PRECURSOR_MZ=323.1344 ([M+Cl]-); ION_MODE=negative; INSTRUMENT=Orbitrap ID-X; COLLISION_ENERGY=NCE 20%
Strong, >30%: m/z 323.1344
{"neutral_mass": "288.1649", "formula": "C14H22F2N2O2"}
